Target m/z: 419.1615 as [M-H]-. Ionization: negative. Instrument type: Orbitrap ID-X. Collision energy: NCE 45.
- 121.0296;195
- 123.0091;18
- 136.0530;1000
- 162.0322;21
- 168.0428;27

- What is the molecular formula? C24H24N2O5
- Precursor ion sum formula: C24H23N2O5-
- Which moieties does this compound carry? amide; methoxy; benzene ring; furan
- Proposed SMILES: COc1ccc(CC(=O)Nc2ccc3c(c2)CN(C(=O)c2ccco2)CC3)cc1OC
